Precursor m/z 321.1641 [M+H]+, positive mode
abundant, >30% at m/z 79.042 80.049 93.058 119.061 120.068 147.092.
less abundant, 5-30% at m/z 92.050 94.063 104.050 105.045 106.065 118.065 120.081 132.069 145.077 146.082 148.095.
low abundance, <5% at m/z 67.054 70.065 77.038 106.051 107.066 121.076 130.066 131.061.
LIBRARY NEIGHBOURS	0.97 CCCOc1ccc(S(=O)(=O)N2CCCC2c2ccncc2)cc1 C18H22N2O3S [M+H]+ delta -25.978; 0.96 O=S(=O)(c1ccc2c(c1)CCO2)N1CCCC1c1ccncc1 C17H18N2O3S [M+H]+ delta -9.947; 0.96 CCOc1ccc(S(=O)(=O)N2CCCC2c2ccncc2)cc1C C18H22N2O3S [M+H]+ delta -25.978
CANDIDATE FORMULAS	C17H24N2O2S (+3.0 ppm), C16H26ClFO3 (+4.3 ppm), C12H25ClN6S (+5.7 ppm), C9H23ClF2N6O2 (+9.1 ppm); 35 CHNOPSFCl formulas within 10 ppm
FORMULA	C17H24N2O2S
SMILES	O=S(=O)(CC12CCC(CC1)C2)N1CCCC1c1ccncc1
INSTRUMENT	Bruker timsTOF Pro 2
COLLISION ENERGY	60 eV
CCS	182.4
